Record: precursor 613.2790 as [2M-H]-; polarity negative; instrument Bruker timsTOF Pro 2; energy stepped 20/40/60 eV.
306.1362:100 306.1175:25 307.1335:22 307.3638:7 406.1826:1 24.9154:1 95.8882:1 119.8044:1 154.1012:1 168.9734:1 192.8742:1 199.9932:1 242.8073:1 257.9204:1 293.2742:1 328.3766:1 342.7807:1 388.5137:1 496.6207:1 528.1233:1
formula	C16H21NO5
smiles	CCC(Oc1ccccc1C)C(=O)N1CCOC(C(=O)O)C1
name	4-[2-(2-methylphenoxy)butanoyl]morpholine-2-carboxylic acid
